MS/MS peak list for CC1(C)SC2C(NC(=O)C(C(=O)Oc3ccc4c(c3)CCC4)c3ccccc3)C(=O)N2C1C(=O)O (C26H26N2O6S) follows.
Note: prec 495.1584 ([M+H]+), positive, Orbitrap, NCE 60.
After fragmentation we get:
87.0260 | 35
91.0539 | 21
100.0390 | 19
114.0370 | 83
118.0649 | 31
128.0526 | 92
130.0650 | 22
146.0600 | 19
156.0681 | 39
157.0760 | 100
160.0426 | 32
174.0553 | 20
